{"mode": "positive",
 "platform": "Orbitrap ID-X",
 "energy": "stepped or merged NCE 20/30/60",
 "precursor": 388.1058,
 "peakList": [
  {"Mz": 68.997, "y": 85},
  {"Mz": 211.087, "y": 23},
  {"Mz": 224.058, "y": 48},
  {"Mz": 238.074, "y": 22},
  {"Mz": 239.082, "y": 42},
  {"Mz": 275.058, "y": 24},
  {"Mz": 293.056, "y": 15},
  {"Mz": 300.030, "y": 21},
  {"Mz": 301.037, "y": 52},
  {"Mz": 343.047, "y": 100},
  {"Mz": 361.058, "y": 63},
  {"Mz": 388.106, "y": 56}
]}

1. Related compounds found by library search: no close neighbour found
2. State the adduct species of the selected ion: [M+H]+
3. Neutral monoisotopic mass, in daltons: 387.0986
4. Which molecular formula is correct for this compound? C19H18ClN3O4
5. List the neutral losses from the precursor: C2H7N (dimethylamine or ethylamine) to 343.047
6. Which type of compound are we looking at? Organoheterocyclic compounds > Azoles > Pyrazoles
7. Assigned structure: CCNC(=O)c1[nH]nc(-c2cc(Cl)c(O)cc2O)c1-c1ccc(OC)cc1
8. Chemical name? 5-(5-chloro-2,4-dihydroxyphenyl)-N-ethyl-4-(4-methoxyphenyl)-1H-pyrazole-3-carboxamide
